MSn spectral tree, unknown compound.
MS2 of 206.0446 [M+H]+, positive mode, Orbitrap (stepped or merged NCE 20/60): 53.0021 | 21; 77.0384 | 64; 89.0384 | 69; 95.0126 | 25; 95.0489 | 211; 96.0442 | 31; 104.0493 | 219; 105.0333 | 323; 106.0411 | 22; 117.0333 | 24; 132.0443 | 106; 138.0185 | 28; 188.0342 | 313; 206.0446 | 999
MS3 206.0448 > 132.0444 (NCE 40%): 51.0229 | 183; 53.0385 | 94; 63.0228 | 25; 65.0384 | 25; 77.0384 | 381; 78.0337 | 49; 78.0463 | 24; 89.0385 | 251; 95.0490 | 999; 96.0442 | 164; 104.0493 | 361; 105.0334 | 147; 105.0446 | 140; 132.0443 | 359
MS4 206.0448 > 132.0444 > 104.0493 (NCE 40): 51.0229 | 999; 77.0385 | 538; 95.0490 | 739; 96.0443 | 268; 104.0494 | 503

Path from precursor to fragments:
C10H8NO4+ -(C2H2O3)-> C8H6NO+ -(CO)-> C7H6N+
Formula	C10H7NO4
Smiles	O=C(O)c1ccc(-c2ccco2)[nH]c1=O
